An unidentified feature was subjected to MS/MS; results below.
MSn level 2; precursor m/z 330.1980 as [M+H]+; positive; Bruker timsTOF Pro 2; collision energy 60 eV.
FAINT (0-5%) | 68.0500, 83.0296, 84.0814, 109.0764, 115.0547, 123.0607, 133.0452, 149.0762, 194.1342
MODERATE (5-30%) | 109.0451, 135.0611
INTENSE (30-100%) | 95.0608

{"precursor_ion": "C19H25FN3O+", "fragments": "194.1342 C12H17FN+; 149.0762 C10H10F+; 135.0611 C9H8F+; 109.0451 C7H6F+; 95.0608 C5H7N2+", "diagnostic_ions": "109.0451 = fluorobenzyl", "formula": "C19H24FN3O", "rdbe": "9", "groups": "amide, benzene ring, piperidine, pyrazole, aryl fluoride", "smiles": "c1(CC2CCN(C(=O)CCc3cnn(C)c3)CC2)cccc(F)c1"}
